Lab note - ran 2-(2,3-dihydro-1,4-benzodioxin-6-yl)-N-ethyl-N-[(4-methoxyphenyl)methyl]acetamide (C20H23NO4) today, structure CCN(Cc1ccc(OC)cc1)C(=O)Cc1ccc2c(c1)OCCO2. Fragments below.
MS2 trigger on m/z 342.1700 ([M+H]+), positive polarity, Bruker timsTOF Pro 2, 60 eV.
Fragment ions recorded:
BIG PEAKS [30-100%]: [121.065 [C8H9O+]]
MID-SIZE PEAKS [5-30%]: [77.039 [C6H5+], 91.054 [C7H7+], 78.046 [C6H6+]]
SMALL PEAKS [0-5%]: [106.041 [C7H6O+]]
